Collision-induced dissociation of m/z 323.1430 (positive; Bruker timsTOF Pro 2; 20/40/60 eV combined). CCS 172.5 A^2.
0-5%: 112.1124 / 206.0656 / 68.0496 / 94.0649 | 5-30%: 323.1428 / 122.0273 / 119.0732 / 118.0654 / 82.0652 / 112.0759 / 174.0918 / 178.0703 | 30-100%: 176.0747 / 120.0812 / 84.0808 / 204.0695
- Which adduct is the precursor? [M+H]+
- Top-ranked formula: C16H22N2O3S
- Does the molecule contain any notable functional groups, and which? amide; sulfonamide; benzene ring; piperidine
- 2D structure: CCS(=O)(=O)N1CCC(C(=O)N2CCc3ccccc32)CC1
- State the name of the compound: 1-[1-(ethanesulfonyl)piperidine-4-carbonyl]-2,3-dihydro-1H-indole
